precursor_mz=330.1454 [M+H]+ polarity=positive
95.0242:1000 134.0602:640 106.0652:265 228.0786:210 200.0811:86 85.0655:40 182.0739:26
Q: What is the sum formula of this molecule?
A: C17H19N3O4
Q: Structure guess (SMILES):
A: Cc1ccc(NC(=O)c2ccn(C3CCOCC3)n2)cc1C(=O)O
Q: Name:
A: 2-methyl-5-[1-(oxan-4-yl)-1H-pyrazole-3-amido]benzoic acid
Q: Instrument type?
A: Bruker timsTOF Pro 2
Q: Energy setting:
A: 40 eV
Q: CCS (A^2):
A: 178.7
